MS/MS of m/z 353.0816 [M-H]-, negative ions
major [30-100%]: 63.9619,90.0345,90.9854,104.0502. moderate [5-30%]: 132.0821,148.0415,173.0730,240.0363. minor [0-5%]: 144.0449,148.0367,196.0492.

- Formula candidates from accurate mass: C15H18N2O6S (+0.9 ppm), C9H19F4N4O2PS (-3.9 ppm), C15H25Cl2O3P (-8.4 ppm); 126 CHNOPSFCl formulas within 10 ppm
- Determine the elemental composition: C15H18N2O6S
- What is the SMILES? C1CN(C(=O)c2cccc(N3CCCS3(=O)=O)c2)C(C(=O)O)CO1
- Instrument: Bruker timsTOF Pro 2
- CE: 60 eV
- Collision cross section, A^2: 175.8
